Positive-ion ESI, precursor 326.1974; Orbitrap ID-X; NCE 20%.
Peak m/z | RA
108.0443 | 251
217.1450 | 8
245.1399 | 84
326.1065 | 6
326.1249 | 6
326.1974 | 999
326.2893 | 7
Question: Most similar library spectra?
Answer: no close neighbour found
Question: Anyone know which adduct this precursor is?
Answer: [M+H]+
Question: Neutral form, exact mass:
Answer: 325.1903
Question: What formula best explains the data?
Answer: C18H23N5O
Question: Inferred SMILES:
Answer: C1CCCc2cc(N3CCN(C(=O)c4cccn4C)CC3)nnc21
